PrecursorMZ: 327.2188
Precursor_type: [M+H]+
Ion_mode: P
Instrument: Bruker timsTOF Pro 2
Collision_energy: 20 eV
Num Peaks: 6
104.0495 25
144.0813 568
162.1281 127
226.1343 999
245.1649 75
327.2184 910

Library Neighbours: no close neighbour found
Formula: C19H26N4O
Smiles: CCN(CC)C(=O)C(c1ccccc1)N1CC(n2cc(C)cn2)C1
